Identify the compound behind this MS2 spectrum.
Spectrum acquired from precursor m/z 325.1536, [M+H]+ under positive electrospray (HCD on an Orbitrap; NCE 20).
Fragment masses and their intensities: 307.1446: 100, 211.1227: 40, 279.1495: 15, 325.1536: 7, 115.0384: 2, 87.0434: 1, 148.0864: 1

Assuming [M+H]+, what neutral mass results? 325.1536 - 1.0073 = 324.1463 Da.
Got 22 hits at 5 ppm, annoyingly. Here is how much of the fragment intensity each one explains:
C9H18F2N8O3 -2.1 ppm, 99%
C11H21F5N2O3 -2.8 ppm, 72%
C19H20N2O3 -3.3 ppm, 99%
C10H22FN6O3P -3.6 ppm, 99%
C11H22ClFN6O2 -4.2 ppm, 73%
Equal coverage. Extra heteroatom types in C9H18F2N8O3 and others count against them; C19H20N2O3 stands (-3.3 ppm, RDBE 11).
So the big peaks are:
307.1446 C19H19N2O2+, loss of water (H2O)
279.1495 C18H19N2O+, loss of formic acid (or H2O + CO) (CH2O2)
211.1227 C14H15N2+, loss of C5H6O3
Best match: 5-[(9-ethyl-9H-carbazol-3-yl)amino]-5-oxopentanoic acid (C19H20N2O3), SMILES CCn1c2ccccc2c2cc(NC(=O)CCCC(=O)O)ccc21
